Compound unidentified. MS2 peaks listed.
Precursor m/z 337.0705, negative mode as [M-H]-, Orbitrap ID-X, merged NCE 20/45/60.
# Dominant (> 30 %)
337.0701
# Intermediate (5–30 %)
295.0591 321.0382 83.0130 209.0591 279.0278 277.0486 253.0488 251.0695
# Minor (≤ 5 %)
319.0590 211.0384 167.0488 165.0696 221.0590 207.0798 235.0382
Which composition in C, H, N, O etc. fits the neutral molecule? C19H14O6
Suggested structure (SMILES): C(C)(=O)c1c(O)c(C(C)=O)c2oc(=O)cc(-c3ccccc3)c2c1O
Which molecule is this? 6,8-diacetyl-5,7-dihydroxy-4-phenyl-2H-chromen-2-one
